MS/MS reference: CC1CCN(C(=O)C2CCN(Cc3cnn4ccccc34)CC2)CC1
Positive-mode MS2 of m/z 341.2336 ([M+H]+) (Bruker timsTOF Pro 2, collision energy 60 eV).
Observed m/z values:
strong (>30%): 131.061 104.050
medium (5-30%): 171.092 145.077 109.077 78.035
weak (<5%): 137.108
